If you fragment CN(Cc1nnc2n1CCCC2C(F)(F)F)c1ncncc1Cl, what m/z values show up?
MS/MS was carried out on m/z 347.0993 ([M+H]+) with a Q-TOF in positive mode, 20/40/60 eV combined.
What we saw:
dominant, >30% at m/z 156.033 [C6H7ClN3+]; 204.075 [C8H9F3N3+]; 347.100 [C13H15ClF3N6+].
intermediate, 5-30% at m/z 115.006 [C4H4ClN2+]; 192.075 [C7H9F3N3+].
minor, <5% at m/z 77.021 [C3H3F2+]; 85.980; 129.022; 144.033 [C5H7ClN3+].
Collision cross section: 170.5
